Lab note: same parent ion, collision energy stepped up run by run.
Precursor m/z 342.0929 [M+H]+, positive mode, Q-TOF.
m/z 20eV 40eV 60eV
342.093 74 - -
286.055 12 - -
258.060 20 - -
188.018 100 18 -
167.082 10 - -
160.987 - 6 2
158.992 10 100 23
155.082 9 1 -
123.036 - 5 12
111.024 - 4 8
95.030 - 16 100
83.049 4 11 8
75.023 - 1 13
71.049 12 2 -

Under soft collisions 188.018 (C7H7FNO2S+) leads; under hard collisions 95.030 (C6H4F+) leads.
Major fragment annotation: 258.060 C11H13FNO3S+, 188.018 C7H7FNO2S+, 167.082 C8H11N2O2+, 158.992 C6H4FO2S+, 95.030 C6H4F+, 83.049 C5H7O+, 75.023 C6H3+, 71.049 C4H7O+. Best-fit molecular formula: C14H16FN3O4S. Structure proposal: Cc1noc(C2OCCC2CNS(=O)(=O)c2ccccc2F)n1. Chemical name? 2-fluoro-N-{[(2S,3S)-2-(3-methyl-1,2,4-oxadiazol-5-yl)oxolan-3-yl]methyl}benzene-1-sulfonamide.
